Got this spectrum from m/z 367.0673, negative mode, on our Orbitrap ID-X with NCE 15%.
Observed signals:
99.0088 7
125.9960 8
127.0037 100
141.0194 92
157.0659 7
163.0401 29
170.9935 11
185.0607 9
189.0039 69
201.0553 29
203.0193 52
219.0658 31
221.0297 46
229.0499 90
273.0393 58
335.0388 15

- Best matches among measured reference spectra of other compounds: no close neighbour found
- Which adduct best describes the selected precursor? [M-H]-
- What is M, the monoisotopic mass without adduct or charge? 368.0743
- Candidate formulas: C16H16O10 (+0.6 ppm), C13H19ClF5O2P (+3.9 ppm), C20H14ClFN2O2 (+4.9 ppm); 77 CHNOPSFCl formulas within 5 ppm
- What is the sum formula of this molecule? C16H16O10
- Lost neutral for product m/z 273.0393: C2H6O4
- What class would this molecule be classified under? Cinnamic acids and derivatives / Hydroxycinnamic acids and derivatives
- Structure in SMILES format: COC(=O)C(O)(CC(=O)O)C(OC(=O)C=Cc1ccc(O)cc1)C(=O)O
